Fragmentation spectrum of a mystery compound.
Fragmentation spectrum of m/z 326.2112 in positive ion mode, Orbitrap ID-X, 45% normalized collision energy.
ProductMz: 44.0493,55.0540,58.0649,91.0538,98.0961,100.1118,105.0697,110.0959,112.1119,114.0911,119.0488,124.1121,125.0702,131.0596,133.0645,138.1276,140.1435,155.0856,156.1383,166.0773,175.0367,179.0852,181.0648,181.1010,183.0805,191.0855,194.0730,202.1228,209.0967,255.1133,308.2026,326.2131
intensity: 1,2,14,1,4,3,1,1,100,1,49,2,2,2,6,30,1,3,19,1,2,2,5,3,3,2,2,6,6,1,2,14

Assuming [M+H]+, what neutral mass results? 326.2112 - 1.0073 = 325.2039 Da.
Candidates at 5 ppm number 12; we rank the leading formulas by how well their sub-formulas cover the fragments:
C21H27NO2 -0.8 ppm, 96%
C14H24FN7O +4.0 ppm, 92%
C18H28FNO3 -4.3 ppm, 87%
Scoring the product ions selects C21H27NO2 (mass error -0.8 ppm, RDBE 9).
Fragments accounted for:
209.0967 C15H13O+, loss of C6H15NO
202.1228 C13H16NO+, loss of C8H12O
181.0648 C13H9O+, loss of C8H19NO
156.1383 C9H18NO+, loss of C12H10O
138.1276 C9H16N+, loss of C12H12O2
133.0645 C9H9O+, loss of C12H19NO
119.0488 C8H7O+, loss of C13H21NO
112.1119 C7H14N+, loss of C14H14O2
58.0649 C3H8N+, loss of C18H20O2
These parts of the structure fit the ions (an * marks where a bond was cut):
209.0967 *CC(*)COc1ccccc1-c1ccccc1
181.0648 *COc1ccccc1-c1ccccc1
156.1383 *CC(O)CN1CCCCCC1
138.1276 *CC(*)CN1CCCCCC1
Identified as OC(COc1ccccc1-c1ccccc1)CN1CCCCCC1 (molecular formula C21H27NO2).
